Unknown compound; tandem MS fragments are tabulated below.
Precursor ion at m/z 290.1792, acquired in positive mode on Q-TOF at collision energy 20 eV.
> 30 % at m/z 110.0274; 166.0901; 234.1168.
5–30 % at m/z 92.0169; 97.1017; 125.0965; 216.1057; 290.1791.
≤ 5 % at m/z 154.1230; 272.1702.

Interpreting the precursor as [M+H]+ gives M = 290.1792 - 1.0073, i.e. 289.1719 Da.
Mass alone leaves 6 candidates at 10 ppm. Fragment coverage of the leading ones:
C12H21F2N5O +1.8 ppm, 92%
C14H27NO3S +2.6 ppm, 100%
C15H20FN5 +5.7 ppm, 4%
Going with C14H27NO3S here - most fragments fit it, +2.6 ppm off, RDBE 2.
Going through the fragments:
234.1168 C10H20NO3S+, loss of butene (C4H8)
216.1057 C10H18NO2S+, loss of C4H10O
166.0901 C6H16NO2S+, loss of C8H12O
125.0965 C8H13O+, loss of C6H15NO2S
110.0274 C2H8NO2S+, loss of C12H20O
97.1017 C7H13+, loss of C7H15NO3S
92.0169 C2H6NOS+, loss of C12H22O2
Matched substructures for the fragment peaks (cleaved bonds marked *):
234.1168 *S(=O)(=O)CCNC(=O)CC1CCCCC1
166.0901 *NCCS(=O)(=O)C(C)(C)C
125.0965 *C(=O)CC1CCCCC1
110.0274 *NCCS(*)(=O)=O
Spectrum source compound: CC(C)(C)S(=O)(=O)CCNC(=O)CC1CCCCC1, C14H27NO3S.
